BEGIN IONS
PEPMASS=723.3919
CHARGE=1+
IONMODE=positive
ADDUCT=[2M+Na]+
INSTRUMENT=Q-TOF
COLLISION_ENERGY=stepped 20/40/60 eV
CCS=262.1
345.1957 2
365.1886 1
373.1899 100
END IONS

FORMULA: C19H27FN2O3
FRAGMENTS: 373.1899 C19H27FN2NaO3+
